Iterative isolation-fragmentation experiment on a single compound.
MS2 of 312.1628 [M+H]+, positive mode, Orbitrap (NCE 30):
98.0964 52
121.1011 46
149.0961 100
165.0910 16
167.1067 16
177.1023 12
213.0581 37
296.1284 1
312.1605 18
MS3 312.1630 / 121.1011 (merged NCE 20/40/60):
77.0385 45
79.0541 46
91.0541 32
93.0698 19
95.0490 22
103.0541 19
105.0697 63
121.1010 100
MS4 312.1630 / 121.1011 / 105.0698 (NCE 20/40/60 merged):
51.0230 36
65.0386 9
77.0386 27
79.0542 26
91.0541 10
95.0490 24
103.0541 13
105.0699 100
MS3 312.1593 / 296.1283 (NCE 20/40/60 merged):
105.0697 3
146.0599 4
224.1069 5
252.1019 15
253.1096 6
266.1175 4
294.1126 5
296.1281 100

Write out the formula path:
C16H26NO3S+, minus C7H13NO3S gives C9H13+, minus CH4 gives C8H9+
Formula: C16H25NO3S
Smiles: COc1c(C)cc(S(=O)(=O)N2CCCCCC2)c(C)c1C
